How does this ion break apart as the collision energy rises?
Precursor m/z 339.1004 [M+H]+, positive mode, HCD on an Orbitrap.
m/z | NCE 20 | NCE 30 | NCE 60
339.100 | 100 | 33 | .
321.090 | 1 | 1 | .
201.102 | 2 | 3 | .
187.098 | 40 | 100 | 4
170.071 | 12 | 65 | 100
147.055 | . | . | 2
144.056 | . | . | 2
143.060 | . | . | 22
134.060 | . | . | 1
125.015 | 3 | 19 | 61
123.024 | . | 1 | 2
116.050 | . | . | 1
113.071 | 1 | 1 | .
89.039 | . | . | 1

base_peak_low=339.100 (C18H16ClN4O+); base_peak_high=170.071 (C10H8N3+)
fragments	187.098 C10H11N4+; 170.071 C10H8N3+; 125.015 C7H6Cl+
formula	C18H15ClN4O
smiles	O=C(Cc1ccc(Cl)cc1)NCc1nccnc1-c1cccnc1
